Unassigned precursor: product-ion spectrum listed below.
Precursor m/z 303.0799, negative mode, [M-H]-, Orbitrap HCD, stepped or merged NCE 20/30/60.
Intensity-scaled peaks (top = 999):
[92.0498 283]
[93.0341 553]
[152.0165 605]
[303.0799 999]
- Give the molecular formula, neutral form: C15H16N2O3S
- In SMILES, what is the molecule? O=C(N)c1c(NC(=O)COc2ccccc2)sc(C)c1C
